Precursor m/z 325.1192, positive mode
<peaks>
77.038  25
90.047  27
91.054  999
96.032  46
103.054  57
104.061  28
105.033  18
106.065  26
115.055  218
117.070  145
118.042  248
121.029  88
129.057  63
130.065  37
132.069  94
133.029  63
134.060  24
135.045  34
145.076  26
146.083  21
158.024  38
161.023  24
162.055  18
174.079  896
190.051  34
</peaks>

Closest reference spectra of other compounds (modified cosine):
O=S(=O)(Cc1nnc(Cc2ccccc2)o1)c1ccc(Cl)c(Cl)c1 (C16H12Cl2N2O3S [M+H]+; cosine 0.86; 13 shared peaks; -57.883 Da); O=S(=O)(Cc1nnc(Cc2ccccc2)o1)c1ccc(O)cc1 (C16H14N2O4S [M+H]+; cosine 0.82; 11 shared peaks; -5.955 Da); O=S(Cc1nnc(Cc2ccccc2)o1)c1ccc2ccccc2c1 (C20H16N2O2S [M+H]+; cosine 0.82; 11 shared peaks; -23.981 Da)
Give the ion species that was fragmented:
[M+H]+
Q: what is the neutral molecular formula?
C18H16N2O4
Precursor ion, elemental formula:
C18H17N2O4+
Main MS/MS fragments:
174.079 C10H10N2O+; 158.024 C9H4NO2+; 133.029 C8H5O2+; 132.069 C8H8N2+; 121.029 C7H5O2+; 118.042 C8H6O+; 96.032 C4H4N2O+; 91.054 C7H7+
Characteristic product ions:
91.054 = benzyl/tropylium; 77.038 = phenyl
Candidate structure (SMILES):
COC(=O)c1ccc(OCc2nnc(Cc3ccccc3)o2)cc1
Which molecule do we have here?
methyl 4-[(5-benzyl-1,3,4-oxadiazol-2-yl)methoxy]benzoate
MS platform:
Bruker timsTOF Pro 2
Collision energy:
40 eV
Collision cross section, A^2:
183.9
